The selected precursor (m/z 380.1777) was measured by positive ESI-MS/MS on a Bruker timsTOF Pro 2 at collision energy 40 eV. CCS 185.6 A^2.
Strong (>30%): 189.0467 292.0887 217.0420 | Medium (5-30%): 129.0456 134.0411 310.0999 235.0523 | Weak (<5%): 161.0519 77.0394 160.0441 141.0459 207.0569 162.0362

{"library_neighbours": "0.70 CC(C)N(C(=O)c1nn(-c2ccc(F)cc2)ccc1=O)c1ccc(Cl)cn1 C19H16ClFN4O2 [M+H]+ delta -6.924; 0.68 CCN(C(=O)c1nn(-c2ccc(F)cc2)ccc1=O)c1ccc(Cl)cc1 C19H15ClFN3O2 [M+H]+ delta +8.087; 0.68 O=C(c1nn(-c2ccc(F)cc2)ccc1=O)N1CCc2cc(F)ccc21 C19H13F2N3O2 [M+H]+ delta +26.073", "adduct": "[M+H]+", "formula": "C22H22FN3O2", "smiles": "CC(C)C(C)N(C(=O)c1nn(-c2ccc(F)cc2)ccc1=O)c1ccccc1"}
